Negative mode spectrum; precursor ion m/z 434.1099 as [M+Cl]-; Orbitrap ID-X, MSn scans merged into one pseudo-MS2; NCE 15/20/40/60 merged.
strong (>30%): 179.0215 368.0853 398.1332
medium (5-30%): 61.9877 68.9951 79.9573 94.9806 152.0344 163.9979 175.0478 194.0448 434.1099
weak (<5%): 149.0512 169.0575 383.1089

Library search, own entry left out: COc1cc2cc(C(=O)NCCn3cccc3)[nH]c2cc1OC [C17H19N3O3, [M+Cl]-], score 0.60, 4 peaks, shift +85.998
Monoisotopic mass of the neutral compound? 399.1406
Which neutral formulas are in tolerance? C18H20F3N3O4 (-0.2 ppm), C23H23ClFNO2 (+0.9 ppm), C14H19F2N9OS (+0.9 ppm), C15H29NO7S2 (+4.9 ppm); 70 CHNOPSFCl formulas within 5 ppm
What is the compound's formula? C18H20F3N3O4
Interpreted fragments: 398.1332 C18H19F3N3O4-; 368.0853 C16H13F3N3O4-; 68.9951 CF3-
What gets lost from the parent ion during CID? ClH (hydrogen chloride) to 398.1332
Which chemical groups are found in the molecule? amide; methoxy; benzene ring; pyrazole; trifluoromethyl
2D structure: COc1cc(NC(=O)Cn2nc(C(F)(F)F)c3c2CCC3)cc(OC)c1OC
What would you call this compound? 2-[3-(trifluoromethyl)-5,6-dihydrocyclopenta[c]pyrazol-1(4H)-yl]-N-(3,4,5-trimethoxyphenyl)acetamide
